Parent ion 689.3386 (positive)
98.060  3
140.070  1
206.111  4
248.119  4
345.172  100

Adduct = [2M+H]+
Neutral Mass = 344.1649
Formula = C18H21FN4O2
Groups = amide, lactam, aniline nitrogen, nitrile, benzene ring, piperazine, aryl fluoride
Smiles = N#Cc1ccc(N2CCN(C(=O)CC3CCCC(=O)N3)CC2)c(F)c1
Instrument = Bruker timsTOF Pro 2
Collision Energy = 40 eV
Ccs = 253.7
